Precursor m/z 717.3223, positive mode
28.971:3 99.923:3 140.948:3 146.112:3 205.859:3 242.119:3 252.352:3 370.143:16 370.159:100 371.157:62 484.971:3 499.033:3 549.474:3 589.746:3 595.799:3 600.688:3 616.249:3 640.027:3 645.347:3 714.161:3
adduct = [2M+Na]+
formula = C18H25N3O2S
smiles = CCN1CCC(N(C)C(=O)Cc2nc(-c3ccsc3)oc2C)CC1
instrument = Bruker timsTOF Pro 2
collision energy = 40 eV
ccs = 270.2
